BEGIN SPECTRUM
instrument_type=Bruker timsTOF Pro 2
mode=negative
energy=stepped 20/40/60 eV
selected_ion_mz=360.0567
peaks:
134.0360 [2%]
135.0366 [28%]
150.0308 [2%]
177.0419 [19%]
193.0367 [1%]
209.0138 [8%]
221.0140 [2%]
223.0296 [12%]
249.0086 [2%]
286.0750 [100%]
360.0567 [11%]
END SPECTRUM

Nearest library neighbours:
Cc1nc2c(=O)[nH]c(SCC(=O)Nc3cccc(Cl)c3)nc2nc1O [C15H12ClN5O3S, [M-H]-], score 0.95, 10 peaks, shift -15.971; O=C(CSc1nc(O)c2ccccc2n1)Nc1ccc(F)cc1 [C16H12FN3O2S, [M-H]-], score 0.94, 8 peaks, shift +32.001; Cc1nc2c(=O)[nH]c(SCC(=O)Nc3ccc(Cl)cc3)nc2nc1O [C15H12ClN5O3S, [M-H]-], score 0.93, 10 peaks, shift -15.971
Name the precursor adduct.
[M-H]-
Based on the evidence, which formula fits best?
C15H12FN5O3S
Peak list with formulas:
223.0296 C8H7N4O2S-, 209.0138 C7H5N4O2S-, 177.0419 C7H5N4O2-
Identify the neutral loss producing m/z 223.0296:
C7H4FNO
Structure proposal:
c12nc(SCC(=O)Nc3ccc(F)cc3)[nH]c(=O)c1nc(C)c(O)n2
